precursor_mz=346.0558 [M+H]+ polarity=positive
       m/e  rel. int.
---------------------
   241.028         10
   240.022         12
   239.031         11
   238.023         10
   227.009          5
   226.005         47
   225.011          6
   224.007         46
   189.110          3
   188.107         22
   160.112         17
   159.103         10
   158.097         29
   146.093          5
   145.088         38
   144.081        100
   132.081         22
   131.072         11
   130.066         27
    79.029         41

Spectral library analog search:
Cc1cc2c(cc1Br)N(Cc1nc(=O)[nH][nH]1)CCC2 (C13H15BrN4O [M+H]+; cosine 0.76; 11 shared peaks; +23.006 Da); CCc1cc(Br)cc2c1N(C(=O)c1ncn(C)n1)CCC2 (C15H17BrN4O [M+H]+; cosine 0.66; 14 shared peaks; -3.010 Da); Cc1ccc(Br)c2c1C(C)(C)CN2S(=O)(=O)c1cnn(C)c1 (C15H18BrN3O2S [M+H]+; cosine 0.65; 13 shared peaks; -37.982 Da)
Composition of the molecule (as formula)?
C16H16BrN3O
Identify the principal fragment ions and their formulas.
239.031 C11H14BrN+, 238.023 C11H13BrN+, 224.007 C10H11BrN+, 188.107 C12H14NO+, 160.112 C11H14N+, 158.097 C11H12N+, 79.029 C4H3N2+
What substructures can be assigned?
amide; benzene ring; aryl bromide
Structure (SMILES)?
C(=O)(c1cnccn1)N1CCCc2cc(Br)cc(CC)c21
MS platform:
Bruker timsTOF Pro 2
Energy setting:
60 eV
Collision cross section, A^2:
167.8
